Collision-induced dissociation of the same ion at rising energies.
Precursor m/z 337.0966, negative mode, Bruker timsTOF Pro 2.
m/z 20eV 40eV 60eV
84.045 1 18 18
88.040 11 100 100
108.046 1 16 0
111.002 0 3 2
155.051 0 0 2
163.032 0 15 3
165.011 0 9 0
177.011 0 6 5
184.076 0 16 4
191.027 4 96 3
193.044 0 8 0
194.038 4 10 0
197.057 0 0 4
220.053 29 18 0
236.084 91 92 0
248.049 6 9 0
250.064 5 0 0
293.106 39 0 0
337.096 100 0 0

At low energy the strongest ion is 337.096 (C16H18ClN2O4-), but at high energy 88.040 (C3H6NO2-) outgrows it.
{"adduct": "[M-H]-", "formula": "C16H19ClN2O4", "smiles": "CN(CC(=O)O)C(=O)C1CCC(=O)N(C)C1c1cccc(Cl)c1"}
